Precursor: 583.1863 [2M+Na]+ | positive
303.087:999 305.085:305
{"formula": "C14H17ClN2O2", "instrument": "Bruker timsTOF Pro 2", "collision_energy": "40 eV", "ccs": "234.2"}
